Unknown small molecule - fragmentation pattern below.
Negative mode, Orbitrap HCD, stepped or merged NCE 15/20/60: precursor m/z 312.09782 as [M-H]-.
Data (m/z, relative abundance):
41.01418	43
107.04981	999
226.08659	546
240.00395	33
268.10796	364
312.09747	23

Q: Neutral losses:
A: CO2 (carbon dioxide) to 268.10796
Q: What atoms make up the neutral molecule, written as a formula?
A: C16H15N3O4
Q: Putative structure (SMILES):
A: NC(N)=Nc1ccc(C(=O)Oc2ccc(CC(=O)O)cc2)cc1
